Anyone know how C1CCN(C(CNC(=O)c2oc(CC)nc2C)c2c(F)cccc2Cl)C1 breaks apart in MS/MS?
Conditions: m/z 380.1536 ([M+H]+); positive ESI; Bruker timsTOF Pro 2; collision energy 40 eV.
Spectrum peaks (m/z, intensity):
Product m/z  relative abundance  Annotation
138.0557  100  C7H8NO2+
110.0607  90
82.0653  18  C5H8N+
72.0809  4  C4H10N+
309.0790  2
CCS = 189.1
